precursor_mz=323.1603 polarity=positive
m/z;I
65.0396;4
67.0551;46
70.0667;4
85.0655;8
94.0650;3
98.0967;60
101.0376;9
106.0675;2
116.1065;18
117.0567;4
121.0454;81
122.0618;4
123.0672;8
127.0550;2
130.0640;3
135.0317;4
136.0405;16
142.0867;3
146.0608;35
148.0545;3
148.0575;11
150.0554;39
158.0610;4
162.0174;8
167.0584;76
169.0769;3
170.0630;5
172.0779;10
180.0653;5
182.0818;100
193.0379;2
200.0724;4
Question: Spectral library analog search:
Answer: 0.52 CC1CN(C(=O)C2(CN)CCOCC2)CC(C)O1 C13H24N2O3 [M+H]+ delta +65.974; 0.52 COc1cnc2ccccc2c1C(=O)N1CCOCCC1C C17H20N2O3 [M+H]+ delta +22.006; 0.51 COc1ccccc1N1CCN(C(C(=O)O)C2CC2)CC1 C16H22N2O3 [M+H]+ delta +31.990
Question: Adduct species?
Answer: [M+H]+
Question: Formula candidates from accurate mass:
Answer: C12H18F4N6 (+0.4 ppm), C16H22N2O5 (+0.5 ppm), C9H22N8O3S (-1.7 ppm), C11H22F4N2O4 (+4.5 ppm); 38 CHNOPSFCl formulas within 10 ppm
Question: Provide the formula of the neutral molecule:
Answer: C16H22N2O5
Question: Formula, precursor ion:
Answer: C16H23N2O5+
Question: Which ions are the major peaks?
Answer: 182.0818 C9H12NO3+, 180.0653 C9H10NO3+, 150.0554 C8H8NO2+, 136.0405 C7H6NO2+, 116.1065 C6H14NO+, 98.0967 C6H12N+, 85.0655 C5H9O+, 67.0551 C5H7+
Question: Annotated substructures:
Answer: ester, alcohol, methoxy, urea, benzene ring
Question: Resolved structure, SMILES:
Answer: O(C)C(=O)c1ccc(NC(=O)N(C)C2(CO)CCC2)c(OC)c1
Question: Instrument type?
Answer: Bruker timsTOF Pro 2
Question: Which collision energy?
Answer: 40 eV
Question: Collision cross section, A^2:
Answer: 179.2
